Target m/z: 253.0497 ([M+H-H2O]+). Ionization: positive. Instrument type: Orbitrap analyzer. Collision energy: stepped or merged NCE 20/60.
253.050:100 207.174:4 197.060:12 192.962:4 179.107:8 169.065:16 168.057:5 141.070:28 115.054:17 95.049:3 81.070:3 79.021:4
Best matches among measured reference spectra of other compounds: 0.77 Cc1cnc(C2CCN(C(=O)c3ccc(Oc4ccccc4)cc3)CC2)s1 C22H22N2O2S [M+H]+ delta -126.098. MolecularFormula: C15H10O5. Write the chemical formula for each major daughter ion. 197.060 C13H9O2+. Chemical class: Benzoxepines. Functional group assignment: phenol, benzene ring. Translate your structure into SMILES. Cc1cc(O)c2c(=O)c3c(O)cccc3c(=O)oc2c1. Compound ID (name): Alternaphenol B.
